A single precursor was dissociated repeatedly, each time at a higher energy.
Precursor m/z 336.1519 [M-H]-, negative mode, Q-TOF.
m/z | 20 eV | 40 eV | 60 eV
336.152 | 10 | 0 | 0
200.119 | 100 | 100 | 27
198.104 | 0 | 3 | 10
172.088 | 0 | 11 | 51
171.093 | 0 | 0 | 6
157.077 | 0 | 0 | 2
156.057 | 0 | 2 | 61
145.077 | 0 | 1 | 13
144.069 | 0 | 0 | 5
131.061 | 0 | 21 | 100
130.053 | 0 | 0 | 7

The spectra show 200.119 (C12H14N3-) as the strongest signal at low energy, with 131.061 (C8H7N2-) taking its place at high energy.
FRAGMENTS	200.119 C12H14N3-, 198.104 C12H12N3-, 172.088 C10H10N3-, 156.057 C9H6N3-, 145.077 C9H9N2-, 131.061 C8H7N2-
FORMULA	C20H20FN3O
SMILES	Cc1ccc2[nH]c(C3CCCN3C(=O)Cc3ccc(F)cc3)nc2c1
